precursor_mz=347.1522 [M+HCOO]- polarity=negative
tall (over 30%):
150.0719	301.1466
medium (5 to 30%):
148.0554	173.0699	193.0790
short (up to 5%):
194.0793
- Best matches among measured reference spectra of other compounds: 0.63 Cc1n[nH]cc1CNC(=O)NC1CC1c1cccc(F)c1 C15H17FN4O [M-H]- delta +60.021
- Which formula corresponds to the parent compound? C16H19FN4O
- MS2 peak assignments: 301.1466 C16H18FN4O-, 193.0790 C10H10FN2O-, 150.0719 C9H9FN-
- Sum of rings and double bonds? 9
- Functional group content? urea; benzene ring; pyrazole; aryl fluoride
- Output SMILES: Cn1nccc1CCNC(=O)NC1CC1c1cccc(F)c1
- Record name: 3-[(1R,2S)-2-(3-fluorophenyl)cyclopropyl]-1-[2-(1-methyl-1H-pyrazol-5-yl)ethyl]urea
- Which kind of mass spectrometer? Bruker timsTOF Pro 2
- Which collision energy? 20 eV
- Collision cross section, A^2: 189.1
